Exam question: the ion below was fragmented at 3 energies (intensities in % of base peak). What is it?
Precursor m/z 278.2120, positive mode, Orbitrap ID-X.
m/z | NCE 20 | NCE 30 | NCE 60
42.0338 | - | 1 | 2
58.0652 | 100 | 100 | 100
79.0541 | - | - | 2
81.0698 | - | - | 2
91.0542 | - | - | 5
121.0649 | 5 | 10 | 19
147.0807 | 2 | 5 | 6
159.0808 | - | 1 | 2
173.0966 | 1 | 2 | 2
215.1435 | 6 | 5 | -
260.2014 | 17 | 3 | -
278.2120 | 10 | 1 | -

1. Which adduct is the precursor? [M+H]+
2. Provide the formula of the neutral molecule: C17H27NO2
3. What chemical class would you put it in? Benzenoids > Phenol ethers > Anisoles
4. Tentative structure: COc1ccc(C(CN(C)C)C2(O)CCCCC2)cc1
5. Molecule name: venlafaxine
